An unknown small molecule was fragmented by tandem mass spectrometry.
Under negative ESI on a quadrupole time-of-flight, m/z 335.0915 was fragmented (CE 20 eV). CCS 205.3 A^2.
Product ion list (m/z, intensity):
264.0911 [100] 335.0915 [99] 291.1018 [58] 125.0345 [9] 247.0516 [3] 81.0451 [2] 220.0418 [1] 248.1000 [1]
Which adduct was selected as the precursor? [M-H]-
What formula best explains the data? C15H17ClN4O3
Elucidated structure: CN(C)Cc1ccc(NC(=O)c2cc(C(=O)O)nn2C)cc1Cl
